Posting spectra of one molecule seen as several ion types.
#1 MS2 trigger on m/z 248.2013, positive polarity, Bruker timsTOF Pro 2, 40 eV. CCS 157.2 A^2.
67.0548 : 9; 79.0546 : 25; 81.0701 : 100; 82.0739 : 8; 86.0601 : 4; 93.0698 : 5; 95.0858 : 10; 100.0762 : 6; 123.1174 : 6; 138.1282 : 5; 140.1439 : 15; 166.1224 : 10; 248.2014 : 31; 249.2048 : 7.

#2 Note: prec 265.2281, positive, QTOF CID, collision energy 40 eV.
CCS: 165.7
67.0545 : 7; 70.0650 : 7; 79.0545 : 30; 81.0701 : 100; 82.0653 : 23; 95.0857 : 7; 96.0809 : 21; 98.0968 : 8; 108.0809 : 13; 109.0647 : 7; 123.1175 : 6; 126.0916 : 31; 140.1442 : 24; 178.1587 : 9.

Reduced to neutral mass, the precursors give 264.2206 from 248.2013 as [M+H-NH3]+, 264.2208 from 265.2281 as [M+H]+.
1. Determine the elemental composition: C16H28N2O
2. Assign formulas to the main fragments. from the [M+H-NH3]+ precursor, 166.1224 C10H16NO+; 140.1439 C9H18N+; 95.0858 C7H11+; 81.0701 C6H9+; 79.0546 C6H7+
3. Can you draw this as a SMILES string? NC1CCC(C(=O)N2CCCCC2C2CCC2)CC1
